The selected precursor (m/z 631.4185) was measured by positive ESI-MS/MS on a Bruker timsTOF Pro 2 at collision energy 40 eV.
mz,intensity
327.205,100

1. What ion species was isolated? [2M+Na]+
2. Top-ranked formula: C18H28N2O2
3. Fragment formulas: 327.205 C18H28N2NaO2+
4. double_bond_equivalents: 6
